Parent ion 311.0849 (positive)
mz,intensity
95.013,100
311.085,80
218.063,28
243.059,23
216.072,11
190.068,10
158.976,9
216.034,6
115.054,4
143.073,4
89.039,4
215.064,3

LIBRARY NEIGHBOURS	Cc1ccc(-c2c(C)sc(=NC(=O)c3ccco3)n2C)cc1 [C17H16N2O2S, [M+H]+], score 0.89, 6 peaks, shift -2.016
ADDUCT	[M+H]+
CANDIDATE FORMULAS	C17H14N2O2S (+0.1 ppm), C8H16FN6O2PS (-0.3 ppm), C10H17ClFN4O2P (+4.7 ppm); 31 CHNOPSFCl formulas within 5 ppm
FORMULA	C17H14N2O2S
PRECURSOR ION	C17H15N2O2S+
FRAGMENTS	243.059 C13H11N2OS+; 216.072 C12H12N2S+; 95.013 C5H3O2+
SMILES	Cn1c2c(sc1=NC(=O)c1ccco1)CCc1ccccc1-2
INSTRUMENT	Orbitrap ID-X, MSn scans merged into one pseudo-MS2
COLLISION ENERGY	stepped or merged NCE 20/40/45/60
